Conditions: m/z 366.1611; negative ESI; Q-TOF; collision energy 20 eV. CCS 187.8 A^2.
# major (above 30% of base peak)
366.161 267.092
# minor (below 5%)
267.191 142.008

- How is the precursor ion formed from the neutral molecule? [M-H]-
- What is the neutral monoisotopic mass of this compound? 367.1678
- Formulas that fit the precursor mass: C16H25N5O3S (+1.5 ppm), C10H26N9O2PS (+4.4 ppm), C13H23F2N5O5 (+4.5 ppm), C16H28ClF2N3S (+6.3 ppm); 58 CHNOPSFCl formulas within 10 ppm
- Anyone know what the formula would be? C16H25N5O3S
- What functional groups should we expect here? amide; urea; piperidine; thiazole
- Which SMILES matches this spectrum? CC(C)CNC(=O)N1CCCC(CC(=O)Nc2ncc(C(N)=O)s2)C1
